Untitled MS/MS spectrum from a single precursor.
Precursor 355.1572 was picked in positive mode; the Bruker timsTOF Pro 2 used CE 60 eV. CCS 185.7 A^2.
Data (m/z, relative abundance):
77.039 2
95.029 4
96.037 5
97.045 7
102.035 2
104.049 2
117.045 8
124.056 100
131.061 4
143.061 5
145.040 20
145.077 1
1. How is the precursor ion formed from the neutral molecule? [M+H]+
2. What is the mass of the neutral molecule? 354.1492
3. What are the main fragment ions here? 143.061 C9H7N2+, 124.056 C7H7FN+, 117.045 C7H5N2+, 97.045 C6H6F+, 96.037 C6H5F+
4. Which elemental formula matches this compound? C19H19FN4O2
5. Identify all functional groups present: amide; tertiary amine; nitrile; benzene ring; aryl fluoride
6. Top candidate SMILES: CN(CCC(=O)Nc1ccccc1C#N)CC(=O)Nc1cccc(F)c1
7. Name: N-(2-cyanophenyl)-3-({[(3-fluorophenyl)carbamoyl]methyl}(methyl)amino)propanamide
